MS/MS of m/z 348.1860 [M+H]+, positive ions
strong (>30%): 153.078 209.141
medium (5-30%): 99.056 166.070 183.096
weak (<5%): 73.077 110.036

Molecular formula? C17H25N5OS. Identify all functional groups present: tertiary amine, urea, thiophene, pyrazole. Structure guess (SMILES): CC(C)(C)n1cc(NC(=O)NCCN2CCc3sccc3C2)cn1. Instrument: Bruker timsTOF Pro 2. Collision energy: 40 eV. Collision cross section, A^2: 194.0.
